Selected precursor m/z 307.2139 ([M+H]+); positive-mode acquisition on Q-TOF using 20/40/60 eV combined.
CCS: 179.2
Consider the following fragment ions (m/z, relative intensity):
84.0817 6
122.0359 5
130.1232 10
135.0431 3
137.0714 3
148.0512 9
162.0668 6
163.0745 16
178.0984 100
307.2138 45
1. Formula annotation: C16H26N4O2
2. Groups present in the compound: urea, piperidine, pyrimidine
3. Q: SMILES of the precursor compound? CCOC1CCCN(C(=O)Nc2cnc(C(C)(C)C)nc2)C1
4. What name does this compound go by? N-(2-tert-butylpyrimidin-5-yl)-3-ethoxypiperidine-1-carboxamide
